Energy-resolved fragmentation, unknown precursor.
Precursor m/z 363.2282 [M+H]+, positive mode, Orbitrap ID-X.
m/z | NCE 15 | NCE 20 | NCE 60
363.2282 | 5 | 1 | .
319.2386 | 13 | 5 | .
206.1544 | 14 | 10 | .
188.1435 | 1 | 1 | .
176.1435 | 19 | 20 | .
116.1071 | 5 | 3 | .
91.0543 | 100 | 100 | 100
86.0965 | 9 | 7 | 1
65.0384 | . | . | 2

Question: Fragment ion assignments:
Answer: 319.2386 C19H31N2O2+, 206.1544 C13H20NO+, 176.1435 C12H18N+, 91.0543 C7H7+
Question: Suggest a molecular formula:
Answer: C20H30N2O4
Question: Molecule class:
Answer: Carboxylic acids and derivatives / Amino acids, peptides, and analogues
Question: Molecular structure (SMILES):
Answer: CCC(C)C(NC(=O)OCc1ccccc1)C(=O)NC(C=O)CC(C)C
Question: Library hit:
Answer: Z-Ile-Leu-aldehyde
